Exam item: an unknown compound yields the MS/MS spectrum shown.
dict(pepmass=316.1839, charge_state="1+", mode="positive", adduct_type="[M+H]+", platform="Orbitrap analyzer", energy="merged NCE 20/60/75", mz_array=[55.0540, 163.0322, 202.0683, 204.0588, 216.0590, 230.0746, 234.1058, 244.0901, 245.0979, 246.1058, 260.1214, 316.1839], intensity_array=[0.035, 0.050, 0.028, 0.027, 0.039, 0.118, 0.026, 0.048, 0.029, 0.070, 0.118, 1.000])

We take [M+H]+, so the intact neutral weighs 316.1839 - 1.0073 = 315.1766 Da.
12 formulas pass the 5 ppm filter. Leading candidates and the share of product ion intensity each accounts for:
C17H27ClFNO +0.3 ppm, 89%
C10H21N9O3 -0.4 ppm, 100%
C18H25N3S -0.9 ppm, 100%
C12H24F3N3O3 -1.1 ppm, 95%
While C18H25N3S and C10H21N9O3 explain an equal share of the peaks, the assignment goes to C18H25N3S (-0.9 ppm, RDBE 8).
With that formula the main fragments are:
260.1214 C14H18N3S+, loss of C4H8
246.1058 C13H16N3S+, loss of C5H10
244.0901 C13H14N3S+, loss of C5H12
230.0746 C12H12N3S+, loss of C6H14
216.0590 C11H10N3S+, loss of C7H16
163.0322 C8H7N2S+, loss of C10H19N
55.0540 C4H7+, loss of C14H19N3S
The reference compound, CCC1CCc2c(sc3ncnc(N4CCC(C)CC4)c23)C1, has the formula C18H25N3S.
